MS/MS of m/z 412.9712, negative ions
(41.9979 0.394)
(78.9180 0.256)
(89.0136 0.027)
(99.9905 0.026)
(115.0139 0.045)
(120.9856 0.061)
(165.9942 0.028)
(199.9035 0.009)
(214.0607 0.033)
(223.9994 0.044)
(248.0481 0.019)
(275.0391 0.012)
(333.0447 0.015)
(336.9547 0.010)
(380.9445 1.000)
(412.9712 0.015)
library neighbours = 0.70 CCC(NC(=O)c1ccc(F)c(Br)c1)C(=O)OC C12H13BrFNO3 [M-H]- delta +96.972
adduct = [M-H]-
formula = C14H12BrFN4O3S
smiles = Fc1ccc(CSc2ncc(Br)c(C(=O)NNC(=O)OC)n2)cc1
instrument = Orbitrap ID-X
collision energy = NCE 20%
